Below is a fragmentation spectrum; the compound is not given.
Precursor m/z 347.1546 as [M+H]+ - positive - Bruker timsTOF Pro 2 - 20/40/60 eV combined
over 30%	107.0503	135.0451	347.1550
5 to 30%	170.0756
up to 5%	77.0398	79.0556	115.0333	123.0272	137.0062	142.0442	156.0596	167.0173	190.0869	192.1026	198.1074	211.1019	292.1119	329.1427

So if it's [M+H]+, the molecule itself is 347.1546 - 1.0073 = 346.1473 Da.
Of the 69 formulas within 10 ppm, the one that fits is C17H22N4O2S (+2.8 ppm, RDBE 9).
Given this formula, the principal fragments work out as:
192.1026 C11H14NO2+, loss of C6H9N3S
170.0756 C7H12N3S+, loss of C10H11NO2
135.0451 C8H7O2+, loss of C9H16N4S
107.0503 C7H7O+, loss of C10H16N4OS
77.0398 C6H5+, loss of C11H18N4O2S; phenyl
Observed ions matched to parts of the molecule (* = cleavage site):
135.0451 *Cc1ccc(C(=O)O)cc1
107.0503 *C(=O)c1ccc(*)cc1
77.0398 *c1ccc(*)cc1
Everything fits 4-{[4-(3-ethyl-1,2,4-thiadiazol-5-yl)-1,4-diazepan-1-yl]methyl}benzoic acid, C17H22N4O2S, SMILES CCc1nsc(N2CCCN(Cc3ccc(C(=O)O)cc3)CC2)n1.
